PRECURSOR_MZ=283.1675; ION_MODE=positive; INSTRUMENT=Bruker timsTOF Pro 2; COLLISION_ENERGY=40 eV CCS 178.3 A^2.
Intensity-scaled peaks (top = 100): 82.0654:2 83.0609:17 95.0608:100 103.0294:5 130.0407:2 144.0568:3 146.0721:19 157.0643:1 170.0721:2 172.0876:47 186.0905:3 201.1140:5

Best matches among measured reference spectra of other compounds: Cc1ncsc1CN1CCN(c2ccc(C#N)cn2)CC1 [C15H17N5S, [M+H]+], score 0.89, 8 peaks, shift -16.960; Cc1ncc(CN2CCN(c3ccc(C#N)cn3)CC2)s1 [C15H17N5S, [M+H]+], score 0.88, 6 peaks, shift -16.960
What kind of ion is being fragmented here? [M+H]+
Formulas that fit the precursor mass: C12H19FN6O (-0.8 ppm), C17H21F3 (+2.4 ppm), C15H18N6 (+3.3 ppm), C11H24ClFN4O (-7.2 ppm); 20 CHNOPSFCl formulas within 10 ppm
Assigned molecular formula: C15H18N6
Main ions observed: 172.0876 C10H10N3+; 146.0721 C8H8N3+; 95.0608 C5H7N2+
Groups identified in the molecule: tertiary amine, nitrile, pyridine, piperazine, imidazole
Proposed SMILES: Cn1cncc1CN1CCN(c2ccc(C#N)cn2)CC1
